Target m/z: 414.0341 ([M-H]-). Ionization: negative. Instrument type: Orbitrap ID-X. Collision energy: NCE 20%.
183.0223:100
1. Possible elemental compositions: C11H19Cl2N7O2S2 (-1.2 ppm), C19H12Cl2FN5O (+2.6 ppm), C16H18ClN3O4S2 (-3.3 ppm), C14H18Cl2F2N3O3P (-4.1 ppm); 126 CHNOPSFCl formulas within 5 ppm
2. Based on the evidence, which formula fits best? C16H18ClN3O4S2
3. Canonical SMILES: CN1c2ccccc2N(CCNS(=O)(=O)Cc2ccc(Cl)cc2)S1(=O)=O
